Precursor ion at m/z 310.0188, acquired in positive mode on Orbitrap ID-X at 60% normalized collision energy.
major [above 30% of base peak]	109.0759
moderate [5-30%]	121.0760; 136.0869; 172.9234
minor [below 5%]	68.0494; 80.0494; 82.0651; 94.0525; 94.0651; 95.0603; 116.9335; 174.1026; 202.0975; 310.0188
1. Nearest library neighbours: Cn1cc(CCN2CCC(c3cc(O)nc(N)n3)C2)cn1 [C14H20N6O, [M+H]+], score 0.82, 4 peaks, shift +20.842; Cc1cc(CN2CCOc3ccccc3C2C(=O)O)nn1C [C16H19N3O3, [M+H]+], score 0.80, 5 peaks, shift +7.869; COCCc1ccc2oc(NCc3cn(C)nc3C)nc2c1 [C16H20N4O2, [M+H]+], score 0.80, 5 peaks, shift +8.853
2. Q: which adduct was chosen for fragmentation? [M+H]+
3. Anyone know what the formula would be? C12H12BrN3O2
4. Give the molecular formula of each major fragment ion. 172.9234 C5H2BrO2+; 136.0869 C7H10N3+; 109.0759 C6H9N2+
5. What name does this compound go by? 5-(5-BROMOFURAN-2-CARBONYL)-3-METHYL-3H,4H,5H,6H,7H-IMIDAZO[4,5-C]PYRIDINE
6. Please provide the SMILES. Cn1cnc2c1CN(C(=O)c1ccc(Br)o1)CC2
